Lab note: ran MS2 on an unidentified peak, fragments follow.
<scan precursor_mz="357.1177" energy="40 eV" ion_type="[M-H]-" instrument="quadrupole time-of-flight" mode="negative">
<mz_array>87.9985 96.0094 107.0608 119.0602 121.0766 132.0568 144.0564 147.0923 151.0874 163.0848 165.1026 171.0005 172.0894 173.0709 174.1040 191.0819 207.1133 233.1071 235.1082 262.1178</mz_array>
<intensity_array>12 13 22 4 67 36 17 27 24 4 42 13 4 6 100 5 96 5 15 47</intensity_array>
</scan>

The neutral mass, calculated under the [M-H]- assumption, is 357.1177 + 1.0073 = 358.1250 Da.
93 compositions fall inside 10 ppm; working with C15H17F3N4O3 (-0.8 ppm; RDBE 8).
My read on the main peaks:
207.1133 C11H15N2O2-, loss of C4HF3N2O
174.1040 C10H12N3-, loss of C5H4F3NO3
165.1026 C9H13N2O-, loss of C6H3F3N2O2
151.0874 C8H11N2O-, loss of C7H5F3N2O2
147.0923 C9H11N2-, loss of C6H5F3N2O3
144.0564 C8H6N3-, loss of C7H10F3NO3
132.0568 C7H6N3-, loss of C8H10F3NO3
121.0766 C7H9N2-, loss of C8H7F3N2O3
107.0608 C6H7N2-, loss of C9H9F3N2O3
Annotation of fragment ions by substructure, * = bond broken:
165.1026 *c1c2c(nn1C)C(C)OC(C)C2
Record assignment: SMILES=CC1Cc2c(nn(C)c2C(=O)NCc2cc(C(F)(F)F)no2)C(C)O1; formula=C15H17F3N4O3
